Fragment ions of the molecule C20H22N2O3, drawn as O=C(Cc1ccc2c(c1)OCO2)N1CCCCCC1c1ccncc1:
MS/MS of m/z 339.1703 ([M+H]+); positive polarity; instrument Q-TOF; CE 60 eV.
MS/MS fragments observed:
{77.0397, 0.13}, {80.0509, 0.38}, {93.0582, 0.11}, {98.0973, 0.16}, {106.0662, 0.40}, {107.0633, 0.21}, {118.0659, 0.08}, {132.0813, 0.13}, {133.0775, 0.20}, {135.0448, 1.00}, {147.0928, 0.12}, {175.1241, 0.10}
CCS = 181.2
